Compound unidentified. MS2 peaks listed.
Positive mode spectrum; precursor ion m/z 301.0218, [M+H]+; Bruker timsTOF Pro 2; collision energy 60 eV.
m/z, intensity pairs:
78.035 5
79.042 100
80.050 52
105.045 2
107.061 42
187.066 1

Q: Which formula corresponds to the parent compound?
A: C12H10ClFN2O2S
Q: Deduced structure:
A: S(=O)(=O)(c1ccc(F)cc1Cl)N(C)c1ccccn1
